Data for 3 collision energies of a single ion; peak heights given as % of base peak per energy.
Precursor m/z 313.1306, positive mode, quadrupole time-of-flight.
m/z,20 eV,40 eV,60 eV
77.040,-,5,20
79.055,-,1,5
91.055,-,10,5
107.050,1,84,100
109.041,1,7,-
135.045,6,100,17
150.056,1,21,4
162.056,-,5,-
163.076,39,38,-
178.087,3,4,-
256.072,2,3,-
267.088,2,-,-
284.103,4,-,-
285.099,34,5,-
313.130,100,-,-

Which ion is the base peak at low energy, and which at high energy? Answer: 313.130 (C16H17N4O3+) and 107.050 (C7H7O+), respectively.
ADDUCT	[M+H]+
FRAGMENTS	285.099 C14H13N4O3+; 163.076 C10H11O2+; 150.056 C8H8NO2+; 135.045 C8H7O2+; 107.050 C7H7O+; 77.040 C6H5+
FORMULA	C16H16N4O3
SMILES	CCOC(=O)c1ccc(CNc2ncnc3onc(C)c23)cc1
